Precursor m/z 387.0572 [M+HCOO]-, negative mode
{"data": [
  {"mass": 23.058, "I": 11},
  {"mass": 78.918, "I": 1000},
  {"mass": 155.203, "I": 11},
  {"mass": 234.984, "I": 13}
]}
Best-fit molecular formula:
C14H19BrN2O3
Determine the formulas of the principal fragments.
78.918 Br-
What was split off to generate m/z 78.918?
C15H20N2O5
Key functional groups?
amide; alcohol; pyridine; aryl bromide
SMILES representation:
Cn1cc(Br)c(C(=O)NC2CCC(CO)CC2)cc1=O
Instrument:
Bruker timsTOF Pro 2
CE:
60 eV
CCS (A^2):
239.3
